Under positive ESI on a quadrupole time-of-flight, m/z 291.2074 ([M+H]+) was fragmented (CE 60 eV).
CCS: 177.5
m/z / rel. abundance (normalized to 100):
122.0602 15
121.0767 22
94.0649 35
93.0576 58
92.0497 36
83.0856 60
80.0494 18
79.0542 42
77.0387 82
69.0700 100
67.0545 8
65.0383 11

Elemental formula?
C17H26N2O2
Structural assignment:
CC1CC(C(=O)NCc2cccc(CO)n2)CC(C)(C)C1
Proposed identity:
N-{[6-(hydroxymethyl)pyridin-2-yl]methyl}-3,3,5-trimethylcyclohexane-1-carboxamide
